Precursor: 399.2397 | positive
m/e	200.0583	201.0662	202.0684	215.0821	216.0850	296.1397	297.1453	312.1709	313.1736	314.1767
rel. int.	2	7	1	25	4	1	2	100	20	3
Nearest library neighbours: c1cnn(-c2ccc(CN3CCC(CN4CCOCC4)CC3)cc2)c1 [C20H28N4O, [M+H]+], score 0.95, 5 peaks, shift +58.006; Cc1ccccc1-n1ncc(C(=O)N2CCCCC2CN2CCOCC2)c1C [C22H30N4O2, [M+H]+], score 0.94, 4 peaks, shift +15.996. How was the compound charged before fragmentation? [M+H]+. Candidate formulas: C21H38Cl2F2 (+1.4 ppm), C22H30N4O3 (+1.6 ppm), C13H35N8O2PS (-4.3 ppm), C21H34O7 (+4.9 ppm), C19H34N4O3S (-6.9 ppm); 60 CHNOPSFCl formulas within 10 ppm. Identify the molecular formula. C22H30N4O3. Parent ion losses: C4H9NO (morpholine) to 312.1709. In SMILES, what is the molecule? C1CN(CC2CCCCN2C(=O)c2cnn(-c3ccccc3OC)c2C)CCO1. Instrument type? Bruker timsTOF Pro 2. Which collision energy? 40 eV. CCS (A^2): 200.4.
